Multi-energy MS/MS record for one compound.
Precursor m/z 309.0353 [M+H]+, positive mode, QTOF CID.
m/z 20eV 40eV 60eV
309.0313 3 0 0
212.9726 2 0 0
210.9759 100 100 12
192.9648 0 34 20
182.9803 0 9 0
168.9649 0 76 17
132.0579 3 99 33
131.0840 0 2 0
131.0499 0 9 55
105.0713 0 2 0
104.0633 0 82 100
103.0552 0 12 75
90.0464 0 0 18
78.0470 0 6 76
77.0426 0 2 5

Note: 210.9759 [C9H8BrO+] is the top peak at low CE, replaced by 104.0633 [C8H8+] once the energy is high.
Assign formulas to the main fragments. 210.9759 C9H8BrO+; 192.9648 C9H6Br+; 168.9649 C7H6Br+; 131.0499 C9H7O+; 104.0633 C8H8+; 103.0552 C8H7+. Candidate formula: C12H13BrN4O. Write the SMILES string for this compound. CCc1ccc(Br)cc1C(=O)NCc1c[nH]nn1.
